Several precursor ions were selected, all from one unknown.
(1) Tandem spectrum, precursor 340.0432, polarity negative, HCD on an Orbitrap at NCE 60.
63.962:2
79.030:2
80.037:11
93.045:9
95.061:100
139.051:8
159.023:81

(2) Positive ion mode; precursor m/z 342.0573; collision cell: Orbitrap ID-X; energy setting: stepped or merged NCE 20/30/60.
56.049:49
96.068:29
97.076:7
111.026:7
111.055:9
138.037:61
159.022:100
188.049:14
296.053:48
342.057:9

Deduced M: 341.0505 from 340.0432 as [M-H]-; 341.0500 from 342.0573 as [M+H]+.
Question: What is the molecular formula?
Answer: C13H15N3O4S2
Question: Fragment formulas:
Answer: from the [M+H]+ precursor, 296.053 C12H14N3O2S2+; 159.022 C5H7N2O2S+; 138.037 C7H8NS+; 96.068 C5H8N2+; 56.049 C3H6N+
Question: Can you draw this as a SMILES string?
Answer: Cc1c(S(=O)(=O)N2CCc3sccc3C2C(=O)O)cnn1C
